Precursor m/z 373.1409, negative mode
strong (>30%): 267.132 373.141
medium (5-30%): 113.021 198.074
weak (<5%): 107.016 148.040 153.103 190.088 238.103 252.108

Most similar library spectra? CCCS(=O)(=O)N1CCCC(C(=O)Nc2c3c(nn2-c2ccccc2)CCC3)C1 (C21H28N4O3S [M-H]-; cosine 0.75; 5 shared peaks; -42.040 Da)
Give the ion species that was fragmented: [M-H]-
Monoisotopic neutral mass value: 374.1476
Formula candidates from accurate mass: C25H20F2O (-0.1 ppm), C12H22N8O4S (-0.8 ppm), C17H24F2N2O3S (+1.6 ppm), C12H22F4N6OS (-8.1 ppm), C22H24F2OS (-9.1 ppm); 104 CHNOPSFCl formulas within 10 ppm
State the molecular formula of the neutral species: C17H24F2N2O3S
Write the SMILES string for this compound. CCCS(=O)(=O)N1CCCC(C(=O)NC(C)c2ccc(F)c(F)c2)C1
Instrument: Bruker timsTOF Pro 2
Collision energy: stepped 20/40/60 eV
Collision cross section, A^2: 182.4
